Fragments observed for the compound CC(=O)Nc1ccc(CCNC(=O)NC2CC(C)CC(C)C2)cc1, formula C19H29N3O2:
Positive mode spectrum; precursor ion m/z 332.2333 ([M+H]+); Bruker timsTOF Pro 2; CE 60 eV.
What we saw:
strong (>30%): 120.0811 [C8H10N+]
medium (5-30%): 69.0700 [C5H9+] 103.0544 [C8H7+]
weak (<5%): 77.0387 [C6H5+] 91.0544 [C7H7+] 93.0572 [C6H7N+] 93.0701 [C7H9+] 94.0651 [C6H8N+] 118.0652 [C8H8N+] 119.0727 [C8H9N+] 121.0650 [C8H9O+]
